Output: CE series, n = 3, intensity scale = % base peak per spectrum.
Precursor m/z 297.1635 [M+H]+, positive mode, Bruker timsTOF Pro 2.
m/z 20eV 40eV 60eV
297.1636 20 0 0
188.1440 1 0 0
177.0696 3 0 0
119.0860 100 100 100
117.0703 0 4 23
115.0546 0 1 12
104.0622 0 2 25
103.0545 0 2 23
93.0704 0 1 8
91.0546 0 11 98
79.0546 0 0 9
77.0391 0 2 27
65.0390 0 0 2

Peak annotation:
119.0860 C9H11+; 117.0703 C9H9+; 115.0546 C9H7+; 104.0622 C8H8+; 103.0545 C8H7+; 91.0546 C7H7+; 77.0391 C6H5+
So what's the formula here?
C15H24N2O2S
Tentative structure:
CCNS(=O)(=O)C1CCN(Cc2cccc(C)c2C)C1
